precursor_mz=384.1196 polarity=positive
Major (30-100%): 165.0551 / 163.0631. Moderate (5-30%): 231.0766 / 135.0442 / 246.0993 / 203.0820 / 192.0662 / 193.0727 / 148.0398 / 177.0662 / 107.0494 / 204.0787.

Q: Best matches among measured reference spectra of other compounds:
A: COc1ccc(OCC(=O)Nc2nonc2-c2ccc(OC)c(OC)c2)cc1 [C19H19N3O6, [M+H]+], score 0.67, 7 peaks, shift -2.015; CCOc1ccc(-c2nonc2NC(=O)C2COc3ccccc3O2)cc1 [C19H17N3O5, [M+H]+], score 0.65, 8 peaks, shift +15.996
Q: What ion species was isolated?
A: [M+H]+
Q: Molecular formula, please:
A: C19H17N3O6
Q: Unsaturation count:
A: 13
Q: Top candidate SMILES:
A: COc1ccc(-c2nonc2NC(=O)C2COc3ccccc3O2)cc1OC
Q: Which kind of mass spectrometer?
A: Bruker timsTOF Pro 2
Q: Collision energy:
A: 40 eV
Q: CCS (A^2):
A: 182.7
